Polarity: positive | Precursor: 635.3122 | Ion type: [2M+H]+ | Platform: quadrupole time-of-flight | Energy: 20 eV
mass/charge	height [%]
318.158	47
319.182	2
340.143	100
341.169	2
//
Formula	C17H20FN3O2
